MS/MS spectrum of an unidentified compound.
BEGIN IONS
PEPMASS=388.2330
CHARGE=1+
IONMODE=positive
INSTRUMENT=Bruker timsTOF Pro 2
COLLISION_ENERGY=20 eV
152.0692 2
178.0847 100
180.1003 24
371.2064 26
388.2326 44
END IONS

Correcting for [M+H]+, the parent compound comes out at 388.2330 - 1.0073 = 387.2257 Da.
Of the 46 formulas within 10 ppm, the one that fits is C18H28F3N5O (+2.9 ppm, RDBE 6).
Top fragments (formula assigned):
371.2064 C18H26F3N4O+, loss of ammonia (H3N)
180.1003 C8H13F3N+, loss of C10H16N4O
178.0847 C8H11F3N+, loss of C10H18N4O
Which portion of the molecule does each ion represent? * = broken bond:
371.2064 *C(=O)CCC(NC1CCN(CCC(F)(F)F)CC1)C(*)c1cnn(CC)c1
180.1003 *C1CCN(CCC(F)(F)F)CC1
178.0847 *C1CCN(CCC(F)(F)F)CC1
Spectrum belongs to (5R,6S)-6-(1-ethyl-1H-pyrazol-4-yl)-5-{[1-(3,3,3-trifluoropropyl)piperidin-4-yl]amino}piperidin-2-one (C18H28F3N5O); structure given as C1CC(NC2CCN(CCC(F)(F)F)CC2)C(c2cnn(CC)c2)NC1=O.
